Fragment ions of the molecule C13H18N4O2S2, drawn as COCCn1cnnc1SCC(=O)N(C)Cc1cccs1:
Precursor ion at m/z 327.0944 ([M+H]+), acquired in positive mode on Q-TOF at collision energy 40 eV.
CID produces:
97.011:100[C5H5S+] 107.073:2 172.055:6[C6H10N3OS+] 200.050:12[C7H10N3O2S+]
Collision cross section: 172.8
